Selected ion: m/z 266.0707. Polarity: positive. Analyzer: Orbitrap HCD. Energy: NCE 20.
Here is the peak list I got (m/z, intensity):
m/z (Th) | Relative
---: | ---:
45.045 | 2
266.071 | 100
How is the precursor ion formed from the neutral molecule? [M+H]+. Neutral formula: C10H11N5O2S. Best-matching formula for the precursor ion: C10H12N5O2S+. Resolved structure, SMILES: Nc1cc(Nc2ccc(S(N)(=O)=O)cc2)ncn1. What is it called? 4-[(6-AMINO-4-PYRIMIDINYL)AMINO]BENZENESULFONAMIDE.
